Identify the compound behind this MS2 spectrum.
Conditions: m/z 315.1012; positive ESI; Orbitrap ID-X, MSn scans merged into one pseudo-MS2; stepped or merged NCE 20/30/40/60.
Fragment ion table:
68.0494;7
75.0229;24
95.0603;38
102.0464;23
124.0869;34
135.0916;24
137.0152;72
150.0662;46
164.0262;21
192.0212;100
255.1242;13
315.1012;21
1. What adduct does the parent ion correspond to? [M+H]+
2. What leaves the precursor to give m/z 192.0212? C6H9N3
3. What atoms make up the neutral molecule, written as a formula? C16H15ClN4O
4. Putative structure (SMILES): Cc1cc(Cl)cc2cc(C(=O)N3Cc4cnn(C)c4C3)[nH]c12
